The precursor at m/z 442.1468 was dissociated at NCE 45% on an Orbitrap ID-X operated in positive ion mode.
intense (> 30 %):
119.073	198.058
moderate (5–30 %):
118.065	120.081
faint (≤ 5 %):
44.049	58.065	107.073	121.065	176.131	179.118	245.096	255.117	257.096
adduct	[M+H]+
formula	C19H27N3O5S2
name	Dofetilide
smiles	CN(CCOc1ccc(NS(C)(=O)=O)cc1)CCc1ccc(NS(C)(=O)=O)cc1
